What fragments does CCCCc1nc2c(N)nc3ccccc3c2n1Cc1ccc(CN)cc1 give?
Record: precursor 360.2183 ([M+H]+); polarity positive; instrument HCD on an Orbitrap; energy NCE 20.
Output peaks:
BEGIN PEAKS
[120.0807, 16]
[241.1452, 7]
[360.2185, 100]
END PEAKS
